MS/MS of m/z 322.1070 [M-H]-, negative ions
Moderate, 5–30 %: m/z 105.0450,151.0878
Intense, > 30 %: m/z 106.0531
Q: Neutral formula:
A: C14H18ClN5O2
Q: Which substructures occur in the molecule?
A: amide; pyrazole; aryl chloride
Q: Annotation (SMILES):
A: c1(CNC(=O)C2CCCOC2c2cn[nH]c2)nn(C)cc1Cl
Q: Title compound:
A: (2R,3R)-N-[(4-chloro-1-methyl-1H-pyrazol-3-yl)methyl]-2-(1H-pyrazol-4-yl)oxane-3-carboxamide
Q: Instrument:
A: Bruker timsTOF Pro 2
Q: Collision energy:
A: 60 eV
Q: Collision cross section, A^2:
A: 170.1
